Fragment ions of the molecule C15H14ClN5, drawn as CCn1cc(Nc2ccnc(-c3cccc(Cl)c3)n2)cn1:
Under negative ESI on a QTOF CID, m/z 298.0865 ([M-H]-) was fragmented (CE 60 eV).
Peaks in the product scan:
204.0318 1.000
228.0339 0.704
203.0387 0.259
117.0462 0.232
192.0543 0.231
192.0586 0.190
166.0411 0.188 = C10H4N3-
168.0551 0.161 = C10H6N3-
90.0348 0.159
105.0338 0.123
131.0356 0.119
202.0189 0.116 = C10H5ClN3-
104.0253 0.110
177.0201 0.101
227.0157 0.100
242.0457 0.091
CCS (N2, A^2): 169.7
